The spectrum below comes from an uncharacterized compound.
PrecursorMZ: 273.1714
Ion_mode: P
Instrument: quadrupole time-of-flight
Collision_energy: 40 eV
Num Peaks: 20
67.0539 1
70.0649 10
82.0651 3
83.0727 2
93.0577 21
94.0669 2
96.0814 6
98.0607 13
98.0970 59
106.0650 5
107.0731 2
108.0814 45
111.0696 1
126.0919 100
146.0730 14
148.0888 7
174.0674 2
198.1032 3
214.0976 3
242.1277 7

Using [M+H]+, the arithmetic 273.1714 - 1.0073 gives 272.1641 Da for M.
Candidates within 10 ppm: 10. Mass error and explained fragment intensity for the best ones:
C15H20N4O +1.5 ppm, 99%
C12H21FN4O2 -2.7 ppm, 97%
C13H25N2O2P -4.6 ppm, 98%
C14H25ClN2O -5.2 ppm, 95%
Result: C15H20N4O (+1.5 ppm, RDBE 8). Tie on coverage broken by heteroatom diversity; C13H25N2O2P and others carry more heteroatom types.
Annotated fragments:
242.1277 C14H16N3O+, loss of methylamine (CH5N)
148.0888 C8H10N3+, loss of C7H11NO
146.0730 C8H8N3+, loss of C7H13NO
126.0919 C7H12NO+, loss of C8H9N3
108.0814 C7H10N+, loss of C8H11N3O
98.0970 C6H12N+, loss of C9H9N3O
98.0607 C5H8NO+, loss of C10H13N3
93.0577 C6H7N+, loss of C9H14N3O
70.0649 C4H8N+, loss of C11H13N3O
Substructure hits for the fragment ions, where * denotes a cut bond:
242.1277 *CCC(CC*)C(=O)Nc1ccc2c(C)n[nH]c2c1
148.0888 *Nc1ccc2c(C)n[nH]c2c1
146.0730 *Nc1ccc2c(C)n[nH]c2c1
126.0919 *C(=O)C1CCN(C)CC1
The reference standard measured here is 1-methyl-N-(3-methyl-1H-indazol-6-yl)piperidine-4-carboxamide, C15H20N4O, Cc1n[nH]c2cc(NC(=O)C3CCN(C)CC3)ccc12.
